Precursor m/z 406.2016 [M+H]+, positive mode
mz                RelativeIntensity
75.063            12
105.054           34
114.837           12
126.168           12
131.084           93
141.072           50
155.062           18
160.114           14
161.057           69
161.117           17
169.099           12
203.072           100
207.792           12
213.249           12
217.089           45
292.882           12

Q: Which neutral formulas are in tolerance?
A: C25H27NO4 (+0.8 ppm), C16H33ClFNO7 (+3.4 ppm), C19H33FNO3PS (+10.0 ppm); 93 CHNOPSFCl formulas within 10 ppm
Q: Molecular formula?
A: C25H27NO4
Q: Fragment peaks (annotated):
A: 161.057 C10H9O2+; 131.084 C10H11+
Q: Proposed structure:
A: COc1ccc2c(C)c(CCC(=O)N(C)C3CCCc4ccccc43)c(=O)oc2c1
Q: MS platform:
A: Bruker timsTOF Pro 2
Q: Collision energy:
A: 60 eV
Q: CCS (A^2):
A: 284.4
